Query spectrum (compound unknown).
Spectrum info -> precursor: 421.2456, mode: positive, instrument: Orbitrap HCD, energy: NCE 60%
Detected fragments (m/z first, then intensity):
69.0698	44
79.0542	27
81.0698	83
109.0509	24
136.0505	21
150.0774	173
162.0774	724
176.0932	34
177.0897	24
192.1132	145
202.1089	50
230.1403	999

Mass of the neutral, [M+H]+ basis: 421.2456 - 1.0073 = 420.2383 Da
Tolerance 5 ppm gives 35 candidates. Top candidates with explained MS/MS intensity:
C22H28N8O -0.7 ppm, 100%
C19H29FN8O2 -3.4 ppm, 100%
C20H33N6O2P -4.6 ppm, 100%
Equal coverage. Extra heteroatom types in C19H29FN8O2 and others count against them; C22H28N8O stands (-0.7 ppm, RDBE 13).
Subformula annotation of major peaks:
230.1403 C12H16N5+, loss of C10H13N3O
202.1089 C10H12N5+, loss of C12H17N3O
192.1132 C10H14N3O+, loss of C12H15N5
162.0774 C7H8N5+, loss of C15H21N3O
150.0774 C6H8N5+, loss of C16H21N3O
81.0698 C6H9+, loss of C16H20N8O
69.0698 C5H9+, loss of C17H20N8O
Formula C22H28N8O - structure Cc1cc(N2CCC(COc3ccc4nc(C(C)(C)C)cn4n3)CC2)n2ncnc2n1.
